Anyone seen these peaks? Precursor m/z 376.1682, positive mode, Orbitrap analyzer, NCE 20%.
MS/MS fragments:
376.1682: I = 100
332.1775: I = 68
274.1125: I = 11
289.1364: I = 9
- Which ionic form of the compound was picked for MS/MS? [M+H]+
- Computed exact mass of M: 375.1594
- State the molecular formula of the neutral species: C19H22FN3O4
- Interpreted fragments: 332.1775 C18H23FN3O2+, 274.1125 C15H15FN2O2+
- From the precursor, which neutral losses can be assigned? CO2 (carbon dioxide) to 332.1775
- Into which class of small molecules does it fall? Organoheterocyclic compounds > Quinolines and derivatives > Quinoline carboxylic acids
- Compound: Gatifloxacin
- Annotated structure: COc1c(N2CCNC(C)C2)c(F)cc2c(=O)c(C(=O)O)cn(C3CC3)c12
